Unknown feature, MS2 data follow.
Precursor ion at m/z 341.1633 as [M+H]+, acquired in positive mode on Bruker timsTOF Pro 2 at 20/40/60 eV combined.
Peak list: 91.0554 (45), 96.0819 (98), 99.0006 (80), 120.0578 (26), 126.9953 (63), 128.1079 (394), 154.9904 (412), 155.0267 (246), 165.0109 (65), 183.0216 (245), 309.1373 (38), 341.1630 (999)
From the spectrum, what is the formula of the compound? C17H25ClN2O3
Structure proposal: CCOc1cc(Cl)ccc1C(=O)N(C)CC1CC(OC)CN1C
